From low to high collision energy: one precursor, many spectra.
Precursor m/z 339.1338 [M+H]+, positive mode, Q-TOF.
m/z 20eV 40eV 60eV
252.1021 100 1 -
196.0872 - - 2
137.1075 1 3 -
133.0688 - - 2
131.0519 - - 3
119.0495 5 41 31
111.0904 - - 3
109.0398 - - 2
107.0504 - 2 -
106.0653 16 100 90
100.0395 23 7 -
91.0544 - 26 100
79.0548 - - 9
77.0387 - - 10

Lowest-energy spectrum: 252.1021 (C16H14NO2+) on top. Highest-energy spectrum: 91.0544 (C7H7+) on top.
fragments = 252.1021 C16H14NO2+; 119.0495 C8H7O+; 106.0653 C7H8N+; 100.0395 C4H6NO2+; 91.0544 C7H7+; 77.0387 C6H5+
formula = C19H18N2O4
smiles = O=C(Nc1ccc(CN2CCOC2=O)cc1)C1Cc2ccccc2O1
